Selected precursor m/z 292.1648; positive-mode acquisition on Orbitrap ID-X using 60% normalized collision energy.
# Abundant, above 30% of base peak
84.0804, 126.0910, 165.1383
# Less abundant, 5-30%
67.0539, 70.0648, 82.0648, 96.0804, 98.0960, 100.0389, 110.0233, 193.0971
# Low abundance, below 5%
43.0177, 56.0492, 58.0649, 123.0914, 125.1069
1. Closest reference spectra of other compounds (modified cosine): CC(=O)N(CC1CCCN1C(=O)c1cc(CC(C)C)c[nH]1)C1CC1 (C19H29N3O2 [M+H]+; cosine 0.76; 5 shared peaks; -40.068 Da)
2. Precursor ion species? [M+H]+
3. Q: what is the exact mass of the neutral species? 291.1583
4. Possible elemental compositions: C10H22ClN7O (+0.3 ppm), C9H22N7O2P (+0.9 ppm), C10H21F4N3O2 (+1.8 ppm), C15H21N3O3 (-2.6 ppm), C15H24ClF2N (+3.4 ppm); 8 CHNOPSFCl formulas within 5 ppm
5. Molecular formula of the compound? C15H21N3O3
6. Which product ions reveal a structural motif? 70.0648 = pyrrolinium (proline/pyrrolidine immonium)
7. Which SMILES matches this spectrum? CC(=O)N(CC1CCCN1C(=O)Cc1ccon1)C1CC1
